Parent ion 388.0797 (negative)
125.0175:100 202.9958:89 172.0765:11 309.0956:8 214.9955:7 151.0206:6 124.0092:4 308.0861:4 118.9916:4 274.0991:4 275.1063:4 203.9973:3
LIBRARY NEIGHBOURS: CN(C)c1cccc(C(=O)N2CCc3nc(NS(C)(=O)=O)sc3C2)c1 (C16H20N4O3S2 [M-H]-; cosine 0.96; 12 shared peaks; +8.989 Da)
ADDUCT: [M-H]-
FORMULA: C18H19N3O3S2
PRECURSOR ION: C18H18N3O3S2-
SMILES: N1(C(=O)c2ccc3c(c2)CCC=C3)CCc2nc(NS(C)(=O)=O)sc2C1
NAME: N-[5-(7,8-dihydronaphthalene-2-carbonyl)-4H,5H,6H,7H-[1,3]thiazolo[5,4-c]pyridin-2-yl]methanesulfonamide
INSTRUMENT: Bruker timsTOF Pro 2
COLLISION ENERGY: 40 eV
CCS: 199.8
